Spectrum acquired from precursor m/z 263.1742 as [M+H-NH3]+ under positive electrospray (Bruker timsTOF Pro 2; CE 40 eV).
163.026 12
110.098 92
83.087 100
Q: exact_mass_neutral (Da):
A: 279.1947
Q: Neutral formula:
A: C15H25N3O2
Q: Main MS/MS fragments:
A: 110.098 C7H12N+; 83.087 C6H11+
Q: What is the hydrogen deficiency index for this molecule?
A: 5
Q: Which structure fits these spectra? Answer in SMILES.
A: C1CC1(CNC(=O)N1CCCC(C2CC2)C1)CC(N)=O
